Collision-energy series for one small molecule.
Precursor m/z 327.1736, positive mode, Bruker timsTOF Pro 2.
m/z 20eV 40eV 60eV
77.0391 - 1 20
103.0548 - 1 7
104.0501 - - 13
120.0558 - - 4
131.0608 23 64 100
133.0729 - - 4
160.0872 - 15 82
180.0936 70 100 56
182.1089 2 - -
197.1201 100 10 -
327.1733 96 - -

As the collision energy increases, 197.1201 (C9H14FN4+) gives way to 131.0608 (C8H7N2+) as the dominant ion.
Give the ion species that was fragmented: [M+H]+. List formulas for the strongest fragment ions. 197.1201 C9H14FN4+; 180.0936 C9H11FN3+; 160.0872 C9H10N3+; 131.0608 C8H7N2+; 77.0391 C6H5+. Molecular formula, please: C17H19FN6. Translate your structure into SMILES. FC1CC(CNCc2cccc3cn[nH]c23)N(c2cccnn2)C1.
